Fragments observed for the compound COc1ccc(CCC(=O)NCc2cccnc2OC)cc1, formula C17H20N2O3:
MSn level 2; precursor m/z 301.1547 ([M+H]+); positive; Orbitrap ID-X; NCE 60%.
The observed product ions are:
mz[80.0492]=7 (C5H6N+); mz[92.0492]=10 (C6H6N+); mz[94.0648]=17 (C6H8N+); mz[108.0441]=23 (C6H6NO+); mz[110.0597]=100 (C6H8NO+); mz[121.0645]=29 (C8H9O+); mz[122.0597]=22 (C7H8NO+); mz[135.0802]=7 (C9H11O+)
